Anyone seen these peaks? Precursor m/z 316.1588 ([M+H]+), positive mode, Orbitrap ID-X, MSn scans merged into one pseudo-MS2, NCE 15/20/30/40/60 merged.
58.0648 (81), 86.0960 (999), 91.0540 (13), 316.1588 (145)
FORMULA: C16H21N5S
FRAGMENTS: 86.0960 C5H12N+; 58.0648 C3H8N+
RDBE: 9
SMILES: n1c(CCc2ccccc2)sc2nnc(CN(CC)CC)n12
